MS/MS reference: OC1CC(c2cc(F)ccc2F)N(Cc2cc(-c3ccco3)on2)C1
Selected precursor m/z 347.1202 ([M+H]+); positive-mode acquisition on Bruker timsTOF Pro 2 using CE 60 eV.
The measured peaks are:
77.0389, 6
93.0580, 3
95.0131, 25
127.0361, 100
133.0458, 12
134.0533, 18
145.0451, 6
147.0604, 4
151.0361, 5
152.0433, 4
164.0442, 6
165.0511, 7
167.0676, 7
179.0550, 4
180.0624, 5
